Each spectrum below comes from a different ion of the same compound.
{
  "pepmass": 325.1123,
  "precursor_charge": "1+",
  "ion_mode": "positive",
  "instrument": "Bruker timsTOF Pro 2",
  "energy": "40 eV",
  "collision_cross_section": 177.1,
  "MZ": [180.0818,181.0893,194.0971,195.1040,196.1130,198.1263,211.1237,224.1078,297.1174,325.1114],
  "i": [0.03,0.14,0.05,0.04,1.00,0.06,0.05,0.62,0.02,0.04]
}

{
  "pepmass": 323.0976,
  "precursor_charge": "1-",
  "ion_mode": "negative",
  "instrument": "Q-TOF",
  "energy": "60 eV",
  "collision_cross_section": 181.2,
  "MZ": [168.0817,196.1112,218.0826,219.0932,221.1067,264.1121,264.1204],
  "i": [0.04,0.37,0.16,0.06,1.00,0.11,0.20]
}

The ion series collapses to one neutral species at 324.1050 from 325.1123 as [M+H]+; 324.1049 from 323.0976 as [M-H]-.
{"formula": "C17H16N4OS", "fragments": "from the [M+H]+ precursor, 224.1078 C15H14NO+; 198.1263 C14H16N+; 196.1130 C14H14N+; 194.0971 C14H12N+; 181.0893 C13H11N+", "name": "7-methyl-N-(1,3,4-thiadiazol-2-yl)-1,2,3,4-tetrahydroacridine-9-carboxamide", "smiles": "C1CCc2nc3ccc(C)cc3c(C(=O)Nc3nncs3)c2C1"}
